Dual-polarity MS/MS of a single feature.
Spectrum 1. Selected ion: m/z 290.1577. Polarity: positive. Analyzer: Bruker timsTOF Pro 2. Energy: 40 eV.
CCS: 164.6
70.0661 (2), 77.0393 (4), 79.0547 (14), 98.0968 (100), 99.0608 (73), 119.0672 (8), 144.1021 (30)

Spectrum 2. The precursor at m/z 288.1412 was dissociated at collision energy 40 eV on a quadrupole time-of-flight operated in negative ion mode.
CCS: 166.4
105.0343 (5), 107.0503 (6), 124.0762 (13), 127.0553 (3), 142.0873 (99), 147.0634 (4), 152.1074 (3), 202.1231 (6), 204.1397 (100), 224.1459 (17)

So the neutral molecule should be 289.1504 from 290.1577 as [M+H]+, 289.1485 from 288.1412 as [M-H]-.
1. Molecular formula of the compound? C14H21F2NO3
2. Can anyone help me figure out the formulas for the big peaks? from the [M-H]- precursor, 224.1459 C13H19FNO-; 204.1397 C13H18NO-; 142.0873 C7H12NO2-; 124.0762 C7H10NO-; 107.0503 C7H7O-
3. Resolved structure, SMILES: CC1CCCN(C(=O)C2CCC(F)(F)CC2)C1C(=O)O
